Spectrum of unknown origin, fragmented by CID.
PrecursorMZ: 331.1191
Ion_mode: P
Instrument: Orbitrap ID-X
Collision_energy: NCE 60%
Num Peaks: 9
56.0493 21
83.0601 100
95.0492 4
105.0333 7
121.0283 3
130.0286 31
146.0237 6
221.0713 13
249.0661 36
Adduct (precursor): [M+H]+. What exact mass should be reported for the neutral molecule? 330.1117. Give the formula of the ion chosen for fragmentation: C19H15N4O2+. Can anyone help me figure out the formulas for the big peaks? 130.0286 C8H4NO+; 83.0601 C4H7N2+; 56.0493 C3H6N+. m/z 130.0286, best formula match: C8H4NO+. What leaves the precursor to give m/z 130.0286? C11H11N3O. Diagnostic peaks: 105.0333 = benzoyl. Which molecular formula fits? C19H14N4O2. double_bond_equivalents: 15. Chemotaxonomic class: Benzodiazepines / 1,4-benzodiazepines. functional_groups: lactam, benzene ring, pyrimidine. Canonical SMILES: O=C1NC2CCc3nc4ccccc4c(=O)n3C2=Nc2ccccc21. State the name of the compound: Auranthine.
